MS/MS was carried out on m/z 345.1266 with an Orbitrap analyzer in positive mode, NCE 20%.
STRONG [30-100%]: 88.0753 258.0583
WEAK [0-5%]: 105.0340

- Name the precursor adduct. [M+H]+
- What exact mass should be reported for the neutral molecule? 344.1195
- Which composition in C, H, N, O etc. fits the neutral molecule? C18H20N2O3S
- What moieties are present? amide; benzene ring; morpholine; thiophene
- SMILES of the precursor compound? Cc1sc(NC(=O)c2ccccc2)c(C(=O)N2CCOCC2)c1C
- Identify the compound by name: N-[4,5-dimethyl-3-(4-morpholinylcarbonyl)-2-thienyl]benzamide
